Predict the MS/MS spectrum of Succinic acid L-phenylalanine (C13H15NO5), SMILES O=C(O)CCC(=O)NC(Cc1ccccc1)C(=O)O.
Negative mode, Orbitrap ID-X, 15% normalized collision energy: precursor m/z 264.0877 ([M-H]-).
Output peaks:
M/Z	Intensity
98.0239	17
111.0317	3
147.0440	11
164.0704	100
184.0754	18
202.0860	46
246.0755	78
264.0859	4
